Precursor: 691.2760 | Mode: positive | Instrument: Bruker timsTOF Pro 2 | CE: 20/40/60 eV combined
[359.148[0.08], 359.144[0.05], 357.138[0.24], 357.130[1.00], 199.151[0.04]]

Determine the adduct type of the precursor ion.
[2M+Na]+
Identify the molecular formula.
C19H18N4O2
